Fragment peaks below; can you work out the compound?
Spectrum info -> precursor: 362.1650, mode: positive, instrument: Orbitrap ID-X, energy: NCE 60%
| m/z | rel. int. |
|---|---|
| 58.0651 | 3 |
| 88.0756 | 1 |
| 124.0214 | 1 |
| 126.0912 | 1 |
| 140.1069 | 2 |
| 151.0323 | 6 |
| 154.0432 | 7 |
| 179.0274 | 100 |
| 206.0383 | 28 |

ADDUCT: [M+H]+
PRECURSOR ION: C17H24N5O2S+
FORMULA: C17H23N5O2S
RDBE: 9
GROUPS: amide; tertiary amine; piperidine; morpholine; pyrazole; thiazole
SMILES: CCc1csc(-n2cc(C(=O)N3CCC4OCCN(C)C4C3)cn2)n1
